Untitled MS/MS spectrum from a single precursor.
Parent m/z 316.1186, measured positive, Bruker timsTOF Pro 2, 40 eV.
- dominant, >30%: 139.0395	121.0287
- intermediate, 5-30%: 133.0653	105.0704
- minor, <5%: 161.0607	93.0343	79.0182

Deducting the [M+H]+ adduct from the precursor gives 316.1186 - 1.0073 = 315.1113 Da.
Within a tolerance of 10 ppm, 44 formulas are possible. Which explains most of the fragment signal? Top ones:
C10H17N7O3S -0.1 ppm, 100%
C14H18FNO6 -1.6 ppm, 100%
C17H17NO5 +2.1 ppm, 100%
C12H18ClN5O3 +4.8 ppm, 100%
C11H18N5O4P +5.3 ppm, 100%
Coverage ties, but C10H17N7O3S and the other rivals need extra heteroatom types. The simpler C17H17NO5 is right (+2.1 ppm; RDBE 10).
Product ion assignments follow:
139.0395 C7H7O3+, loss of C10H11NO2
133.0653 C9H9O+, loss of C8H9NO4
121.0287 C7H5O2+, loss of C10H13NO3
105.0704 C8H9+, loss of C9H9NO5
93.0343 C6H5O+, loss of C11H13NO4
79.0182 C5H3O+, loss of C12H15NO4
Fragments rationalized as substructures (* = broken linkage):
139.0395 *Cc1cc(C(=O)O)c(C)o1
133.0653 *C1COc2ccccc2C1
121.0287 *Cc1cc(C(*)=O)c(C)o1
79.0182 *c1cc(*)c(C)o1
The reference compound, Cc1oc(CNC(=O)C2COc3ccccc3C2)cc1C(=O)O, has the formula C17H17NO5.
